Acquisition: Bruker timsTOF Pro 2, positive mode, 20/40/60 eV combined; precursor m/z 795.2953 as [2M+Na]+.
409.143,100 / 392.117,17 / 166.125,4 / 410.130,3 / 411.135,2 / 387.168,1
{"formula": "C18H22N6O2S", "name": "N-[4-(5-carbamoyl-1H-pyrrol-3-yl)-1,3-thiazol-2-yl]-3-methyl-1-(pentan-3-yl)-1H-pyrazole-5-carboxamide", "smiles": "C(C)C(CC)n1nc(C)cc1C(=O)Nc1nc(-c2c[nH]c(C(N)=O)c2)cs1"}
